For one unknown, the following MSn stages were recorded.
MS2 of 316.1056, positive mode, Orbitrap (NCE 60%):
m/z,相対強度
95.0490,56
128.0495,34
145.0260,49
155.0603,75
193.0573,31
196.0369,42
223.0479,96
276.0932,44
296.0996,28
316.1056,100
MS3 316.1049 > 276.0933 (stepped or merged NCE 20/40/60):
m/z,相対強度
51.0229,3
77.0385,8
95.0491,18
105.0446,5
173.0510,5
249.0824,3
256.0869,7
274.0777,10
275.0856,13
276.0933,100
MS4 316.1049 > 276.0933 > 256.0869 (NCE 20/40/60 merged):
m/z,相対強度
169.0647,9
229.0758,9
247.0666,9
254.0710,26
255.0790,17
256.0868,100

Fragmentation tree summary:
C17H13F3N3+ -(F2H2)-> C17H11FN3+ -(FH)-> C17H10N3+
{"adduct": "[M+H]+", "formula": "C17H12F3N3", "smiles": "FC(F)(F)c1cccc(Nc2ccc(-c3ccccc3)nn2)c1", "name": "N-(6-phenyl-3-pyridazinyl)-N-[3-(trifluoromethyl)phenyl]amine"}
